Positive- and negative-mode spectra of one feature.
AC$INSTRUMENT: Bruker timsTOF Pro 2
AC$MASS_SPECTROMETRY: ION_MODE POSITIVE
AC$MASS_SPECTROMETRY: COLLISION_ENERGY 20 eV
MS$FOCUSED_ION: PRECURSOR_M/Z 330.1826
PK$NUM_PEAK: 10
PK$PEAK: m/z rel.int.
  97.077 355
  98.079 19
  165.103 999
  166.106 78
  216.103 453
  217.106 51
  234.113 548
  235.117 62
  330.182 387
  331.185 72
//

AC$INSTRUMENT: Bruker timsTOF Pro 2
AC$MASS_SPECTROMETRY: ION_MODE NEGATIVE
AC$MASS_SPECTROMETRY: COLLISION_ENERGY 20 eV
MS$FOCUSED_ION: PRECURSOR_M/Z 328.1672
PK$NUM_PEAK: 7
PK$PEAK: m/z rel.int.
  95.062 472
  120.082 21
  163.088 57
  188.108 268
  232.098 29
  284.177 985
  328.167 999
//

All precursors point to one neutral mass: 329.1753 from 330.1826 as [M+H]+, 329.1745 from 328.1672 as [M-H]-.
{"formula": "C18H23N3O3", "fragments": "from the [M+H]+ precursor, 234.113 C13H16NO3+; 216.103 C13H14NO2+; 165.103 C9H13N2O+; 97.077 C5H9N2+", "smiles": "Cc1cc(C)n(C(C)CC(=O)Nc2cc(C(=O)O)c(C)cc2C)n1"}
